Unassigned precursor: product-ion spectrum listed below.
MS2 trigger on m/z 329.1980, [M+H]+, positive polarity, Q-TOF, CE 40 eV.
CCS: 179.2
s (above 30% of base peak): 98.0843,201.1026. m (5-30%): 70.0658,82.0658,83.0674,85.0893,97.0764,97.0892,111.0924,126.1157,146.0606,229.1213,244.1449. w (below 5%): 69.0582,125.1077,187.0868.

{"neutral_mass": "328.1899", "precursor_ion": "C18H25N4O2+", "fragments": "244.1449 C14H18N3O+; 201.1026 C12H13N2O+; 98.0843 C5H10N2+", "formula": "C18H24N4O2", "rdbe": "9", "groups": "amide, tertiary amine, nitrile, benzene ring, piperazine", "smiles": "c1cccc(OCCN2CCN(CC(=O)NC3CC3)CC2)c1C#N", "name": "2-{4-[2-(2-cyanophenoxy)ethyl]piperazin-1-yl}-N-cyclopropylacetamide"}
